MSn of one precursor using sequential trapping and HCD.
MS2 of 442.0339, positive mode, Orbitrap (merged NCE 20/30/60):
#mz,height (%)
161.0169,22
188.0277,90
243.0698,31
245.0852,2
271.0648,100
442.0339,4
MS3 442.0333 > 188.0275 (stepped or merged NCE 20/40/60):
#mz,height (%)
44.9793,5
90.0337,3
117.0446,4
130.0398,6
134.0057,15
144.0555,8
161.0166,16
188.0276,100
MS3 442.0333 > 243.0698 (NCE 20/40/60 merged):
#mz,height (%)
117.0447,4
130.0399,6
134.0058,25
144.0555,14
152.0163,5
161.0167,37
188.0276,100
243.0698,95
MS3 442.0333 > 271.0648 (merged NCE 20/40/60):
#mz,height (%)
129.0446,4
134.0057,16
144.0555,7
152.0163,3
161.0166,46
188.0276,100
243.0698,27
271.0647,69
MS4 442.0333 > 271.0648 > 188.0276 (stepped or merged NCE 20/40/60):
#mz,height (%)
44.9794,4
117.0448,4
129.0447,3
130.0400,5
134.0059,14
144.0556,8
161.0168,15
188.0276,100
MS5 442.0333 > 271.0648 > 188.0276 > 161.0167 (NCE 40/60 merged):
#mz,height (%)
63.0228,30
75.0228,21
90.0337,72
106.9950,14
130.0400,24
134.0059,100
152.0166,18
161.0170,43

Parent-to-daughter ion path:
C19H17BrN5OS+ -(C7H6BrNO)-> C12H11N4S+
C19H17BrN5OS+ -(C6H6BrN)-> C13H11N4OS+
{"adduct": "[M+H]+", "formula": "C19H16BrN5OS", "smiles": "N(C(=O)CSc1nc2ccccc2n2c(CC)nnc12)c1ccccc1Br"}
